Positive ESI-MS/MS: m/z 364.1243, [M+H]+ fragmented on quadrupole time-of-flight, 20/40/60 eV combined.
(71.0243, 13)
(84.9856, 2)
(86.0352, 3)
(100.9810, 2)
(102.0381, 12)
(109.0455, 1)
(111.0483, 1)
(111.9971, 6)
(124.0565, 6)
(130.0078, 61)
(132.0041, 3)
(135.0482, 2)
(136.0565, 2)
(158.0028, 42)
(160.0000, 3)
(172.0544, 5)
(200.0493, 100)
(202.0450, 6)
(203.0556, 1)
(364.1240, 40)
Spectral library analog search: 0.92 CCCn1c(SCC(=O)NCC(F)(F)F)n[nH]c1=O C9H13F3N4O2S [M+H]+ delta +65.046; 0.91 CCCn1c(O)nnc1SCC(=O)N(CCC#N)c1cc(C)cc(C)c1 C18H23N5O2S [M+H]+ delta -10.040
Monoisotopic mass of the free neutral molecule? 363.1165
State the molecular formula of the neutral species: C16H18FN5O2S
Rings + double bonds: 10
Any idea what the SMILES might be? CCCn1c(O)nnc1SCC(=O)N(CCC#N)c1ccccc1F
